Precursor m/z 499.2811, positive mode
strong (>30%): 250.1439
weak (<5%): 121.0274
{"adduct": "[2M+H]+", "formula": "C14H19NO3", "precursor_ion": "C28H39N2O6+", "groups": "amide; phenol; alcohol; benzene ring; piperidine", "smiles": "CC1CCCN(C(=O)c2cccc(O)c2)C1CO", "instrument": "Bruker timsTOF Pro 2", "collision_energy": "20 eV", "ccs": "220.5"}
